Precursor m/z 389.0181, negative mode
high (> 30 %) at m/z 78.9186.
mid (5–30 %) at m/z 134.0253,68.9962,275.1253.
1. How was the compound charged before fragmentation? [M-H]-
2. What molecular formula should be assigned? C14H19BrN2O4S
3. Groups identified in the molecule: carboxylic acid, tertiary amine, sulfonamide, benzene ring, piperidine, aryl bromide
4. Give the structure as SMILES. CN(C)C1CCCN(S(=O)(=O)c2cc(Br)cc(C(=O)O)c2)C1
5. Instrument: Bruker timsTOF Pro 2
6. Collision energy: 60 eV
7. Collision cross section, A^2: 180.5
